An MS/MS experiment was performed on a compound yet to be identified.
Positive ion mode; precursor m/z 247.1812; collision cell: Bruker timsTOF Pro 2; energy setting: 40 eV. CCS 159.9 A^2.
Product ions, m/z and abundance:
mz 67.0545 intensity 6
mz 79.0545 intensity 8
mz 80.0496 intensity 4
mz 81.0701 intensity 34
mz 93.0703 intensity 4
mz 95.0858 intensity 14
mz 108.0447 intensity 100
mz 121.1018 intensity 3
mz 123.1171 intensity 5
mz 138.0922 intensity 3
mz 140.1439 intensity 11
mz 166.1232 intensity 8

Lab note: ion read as [M+H]+, so M = 247.1812 - 1.0073 = 246.1739 Da.
Candidates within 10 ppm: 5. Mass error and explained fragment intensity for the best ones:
C12H23FN2O2 -1.8 ppm, 35%
C15H22N2O +2.9 ppm, 100%
C8H19FN8 +9.2 ppm, 36%
Annotation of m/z 140.1439 as C9H18N+ requires C15H22N2O; C8H19FN8 cannot supply it.
Given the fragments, C15H22N2O is the most plausible formula (+2.9 ppm; RDBE 6).
The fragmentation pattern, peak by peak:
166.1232 C10H16NO+, loss of C5H7N
140.1439 C9H18N+, loss of C6H5NO
123.1171 C9H15+, loss of C6H8N2O
108.0447 C6H6NO+, loss of C9H17N
95.0858 C7H11+, loss of C8H12N2O
81.0701 C6H9+, loss of C9H14N2O
80.0496 C5H6N+, loss of C10H17NO
79.0545 C6H7+, loss of C9H16N2O
67.0545 C5H7+, loss of C10H16N2O
Taken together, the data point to 8-(2-methyl-1H-pyrrole-3-carbonyl)-8-azaspiro[4.5]decane (C15H22N2O; Cc1[nH]ccc1C(=O)N1CCC2(CCCC2)CC1).
